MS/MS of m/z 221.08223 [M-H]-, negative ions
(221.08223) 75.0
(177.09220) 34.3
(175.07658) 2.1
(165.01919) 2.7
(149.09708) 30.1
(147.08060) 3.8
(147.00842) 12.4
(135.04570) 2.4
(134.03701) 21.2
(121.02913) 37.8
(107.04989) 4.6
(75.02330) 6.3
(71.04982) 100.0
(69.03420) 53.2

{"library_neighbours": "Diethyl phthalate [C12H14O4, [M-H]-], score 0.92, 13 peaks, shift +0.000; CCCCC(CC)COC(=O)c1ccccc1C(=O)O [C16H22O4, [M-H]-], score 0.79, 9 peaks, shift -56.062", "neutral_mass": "222.0892", "candidate_formulas": "C12H14O4 (+1.3 ppm), C9H15FO5 (-3.8 ppm), C13H10N4 (-4.7 ppm); 4 CHNOPSFCl formulas within 5 ppm", "formula": "C12H14O4", "fragments": "121.02913 C7H5O2-, 71.04982 C4H7O-, 69.03420 C4H5O-", "class": "Benzenoids / Benzene and substituted derivatives", "smiles": "C(C)CCOC(=O)c1ccccc1C(=O)O", "name": "Monobutyl phthalate", "main_genus": "Oecophylla", "instrument": "Orbitrap ID-X", "collision_energy": "NCE 20/30/60 merged"}
